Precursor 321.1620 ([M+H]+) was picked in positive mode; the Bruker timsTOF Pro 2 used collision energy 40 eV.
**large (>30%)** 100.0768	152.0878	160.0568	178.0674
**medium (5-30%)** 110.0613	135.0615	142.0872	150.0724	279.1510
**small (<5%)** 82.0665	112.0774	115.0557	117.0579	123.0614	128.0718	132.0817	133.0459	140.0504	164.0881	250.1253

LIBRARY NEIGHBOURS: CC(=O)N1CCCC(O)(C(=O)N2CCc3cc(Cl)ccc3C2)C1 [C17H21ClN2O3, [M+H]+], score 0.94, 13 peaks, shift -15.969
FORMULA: C17H21FN2O3
FRAGMENTS: 279.1510 C15H20FN2O2+, 178.0674 C10H9FNO+, 160.0568 C10H7FN+, 152.0878 C9H11FN+, 150.0724 C9H9FN+, 142.0872 C7H12NO2+, 135.0615 C9H8F+, 100.0768 C5H10NO+
SMILES: CC(=O)N1CCCC(O)(C(=O)N2CCc3cccc(F)c3C2)C1
